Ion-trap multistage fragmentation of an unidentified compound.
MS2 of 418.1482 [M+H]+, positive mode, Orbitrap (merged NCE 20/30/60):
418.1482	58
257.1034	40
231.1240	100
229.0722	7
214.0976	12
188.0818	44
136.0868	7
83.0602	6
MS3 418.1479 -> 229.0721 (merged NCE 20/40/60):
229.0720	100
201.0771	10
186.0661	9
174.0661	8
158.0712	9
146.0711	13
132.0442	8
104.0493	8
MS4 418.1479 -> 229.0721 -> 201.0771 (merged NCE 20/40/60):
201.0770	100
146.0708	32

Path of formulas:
C20H19F3N5O2+ -(C9H10F3N)-> C11H9N4O2+ -(CO)-> C10H9N4O+
Q: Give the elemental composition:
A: C20H18F3N5O2
Q: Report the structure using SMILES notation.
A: c1coc(-c2ccc(N3CCN(C(=O)Nc4ccc(C(F)(F)F)cc4)CC3)nn2)c1
